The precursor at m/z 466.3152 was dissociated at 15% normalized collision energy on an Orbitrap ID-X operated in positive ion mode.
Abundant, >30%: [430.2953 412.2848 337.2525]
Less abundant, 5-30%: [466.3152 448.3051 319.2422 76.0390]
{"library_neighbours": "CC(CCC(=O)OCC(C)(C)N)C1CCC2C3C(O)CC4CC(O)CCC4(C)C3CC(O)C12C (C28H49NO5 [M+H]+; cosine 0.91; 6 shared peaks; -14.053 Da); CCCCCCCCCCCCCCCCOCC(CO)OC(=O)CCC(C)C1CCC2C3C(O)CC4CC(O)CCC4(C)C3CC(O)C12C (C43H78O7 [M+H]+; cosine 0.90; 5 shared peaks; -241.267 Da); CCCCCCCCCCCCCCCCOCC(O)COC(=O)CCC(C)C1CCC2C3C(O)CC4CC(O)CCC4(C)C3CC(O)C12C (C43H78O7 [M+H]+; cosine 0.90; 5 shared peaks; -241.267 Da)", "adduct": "[M+H]+", "neutral_mass": "465.3090", "formula": "C26H43NO6", "fragments": "448.3051 C26H42NO5+; 430.2953 C26H40NO4+; 412.2848 C26H38NO3+; 337.2525 C24H33O+; 76.0390 C2H6NO2+", "smiles": "C(C)(CCC(=O)NCC(=O)O)C1CCC2C3C(O)CC4CC(O)CCC4(C)C3CC(O)C12C", "name": "Glycocholic acid"}
